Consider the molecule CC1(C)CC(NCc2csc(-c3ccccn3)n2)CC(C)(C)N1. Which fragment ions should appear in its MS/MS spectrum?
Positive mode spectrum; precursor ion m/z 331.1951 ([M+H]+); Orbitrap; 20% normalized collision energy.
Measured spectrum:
strong (>30%): 58.065 140.143 331.195
medium (5-30%): 192.059 218.075
